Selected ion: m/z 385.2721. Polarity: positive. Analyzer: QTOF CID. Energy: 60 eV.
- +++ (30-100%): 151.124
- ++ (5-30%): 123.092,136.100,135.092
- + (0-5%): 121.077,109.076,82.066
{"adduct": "[M+H]+", "formula": "C21H32N6O", "rdbe": "9", "groups": "tertiary amine, aniline nitrogen, piperidine, pyrazole", "smiles": "c1(CN2CCCC(n3ncc(N4CCC4)cc3=O)C2)c(CC)nn(C)c1CC"}
